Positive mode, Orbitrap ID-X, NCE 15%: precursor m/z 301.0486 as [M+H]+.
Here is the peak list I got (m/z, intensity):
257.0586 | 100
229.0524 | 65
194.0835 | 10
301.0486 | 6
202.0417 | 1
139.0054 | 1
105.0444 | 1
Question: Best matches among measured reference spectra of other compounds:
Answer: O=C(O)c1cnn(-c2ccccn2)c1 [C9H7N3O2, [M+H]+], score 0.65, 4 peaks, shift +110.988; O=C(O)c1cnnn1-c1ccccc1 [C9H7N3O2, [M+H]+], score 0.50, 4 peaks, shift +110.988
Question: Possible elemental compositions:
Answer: C14H9ClN4O2 (-0.3 ppm), C13H9N4O3P (+0.3 ppm), C10H10FN4O4P (-3.5 ppm), C12H13FN2O2S2 (+3.6 ppm); 36 CHNOPSFCl formulas within 5 ppm
Question: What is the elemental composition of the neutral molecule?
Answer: C14H9ClN4O2
Question: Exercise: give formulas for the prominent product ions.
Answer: 257.0586 C13H10ClN4+
Question: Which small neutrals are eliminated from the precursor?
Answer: CO2 (carbon dioxide) to 257.0586
Question: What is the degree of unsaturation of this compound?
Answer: 12
Question: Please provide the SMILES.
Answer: O=C(O)c1nnn(-c2ccc(Cl)cc2)c1-c1ccncc1
